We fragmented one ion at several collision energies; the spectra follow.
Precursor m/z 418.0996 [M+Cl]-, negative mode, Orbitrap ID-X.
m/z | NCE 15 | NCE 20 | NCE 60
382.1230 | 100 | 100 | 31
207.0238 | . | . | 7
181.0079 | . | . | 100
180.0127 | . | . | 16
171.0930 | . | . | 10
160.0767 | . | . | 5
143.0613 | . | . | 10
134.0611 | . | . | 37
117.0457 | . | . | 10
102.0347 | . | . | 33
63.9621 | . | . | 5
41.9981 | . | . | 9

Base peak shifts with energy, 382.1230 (C20H20N3O3S-) first, then 181.0079 (C7H5N2O2S-) at the top of the ramp.
Q: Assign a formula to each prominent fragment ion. 382.1230 C20H20N3O3S-; 181.0079 C7H5N2O2S-; 180.0127 C8H6NO2S-; 134.0611 C8H8NO-; 117.0457 C7H5N2-; 102.0347 C7H4N-. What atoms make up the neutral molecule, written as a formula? C20H21N3O3S. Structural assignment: Cc1ccc(C(=O)N2CCC(N=C3NS(=O)(=O)c4ccccc43)CC2)cc1.
